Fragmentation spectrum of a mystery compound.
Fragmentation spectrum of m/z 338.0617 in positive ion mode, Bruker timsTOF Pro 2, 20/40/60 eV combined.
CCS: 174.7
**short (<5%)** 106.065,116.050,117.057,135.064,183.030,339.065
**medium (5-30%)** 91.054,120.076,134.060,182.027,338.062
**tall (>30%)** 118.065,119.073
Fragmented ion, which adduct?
[M+H]+
State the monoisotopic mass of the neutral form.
337.0539
Elemental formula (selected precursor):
C16H17ClNO3S+
Which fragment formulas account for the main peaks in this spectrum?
182.027 C8H8NO2S+, 119.073 C8H9N+, 118.065 C8H8N+, 91.054 C7H7+
Formula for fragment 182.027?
C8H8NO2S+
Neutral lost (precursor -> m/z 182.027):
C8H9ClO
Can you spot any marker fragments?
91.054 = benzyl/tropylium
Top-ranked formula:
C16H16ClNO3S
What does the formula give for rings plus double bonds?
9
Groups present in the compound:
methoxy, aniline nitrogen, sulfonamide, benzene ring, aryl chloride
Assigned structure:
COc1cc(C)c(Cl)cc1S(=O)(=O)N1CCc2ccccc21
